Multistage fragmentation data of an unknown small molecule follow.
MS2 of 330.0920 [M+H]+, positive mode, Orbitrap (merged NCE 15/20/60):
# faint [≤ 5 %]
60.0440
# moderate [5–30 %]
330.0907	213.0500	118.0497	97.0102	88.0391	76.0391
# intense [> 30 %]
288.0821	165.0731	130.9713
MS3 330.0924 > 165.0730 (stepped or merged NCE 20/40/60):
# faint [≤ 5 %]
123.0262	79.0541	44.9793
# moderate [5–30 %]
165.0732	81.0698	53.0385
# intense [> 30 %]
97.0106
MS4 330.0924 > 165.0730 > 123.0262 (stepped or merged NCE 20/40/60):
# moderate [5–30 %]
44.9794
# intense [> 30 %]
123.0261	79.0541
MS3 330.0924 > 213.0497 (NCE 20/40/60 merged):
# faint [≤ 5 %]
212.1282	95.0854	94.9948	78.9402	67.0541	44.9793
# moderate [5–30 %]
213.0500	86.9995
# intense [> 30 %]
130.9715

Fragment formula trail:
C15H21ClNO3S+ -(C5H8ClNO3)-> C10H13S+ -(C3H6)-> C7H7S+
C15H21ClNO3S+ -(C4H7NO3)-> C11H14ClS+
Predicted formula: C15H20ClNO3S. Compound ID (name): (acetyl{[1-(5-chloro-2-thienyl)cyclohexyl]methyl}amino)acetic acid. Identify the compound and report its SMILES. c1cc(Cl)sc1C1(CN(CC(=O)O)C(C)=O)CCCCC1.
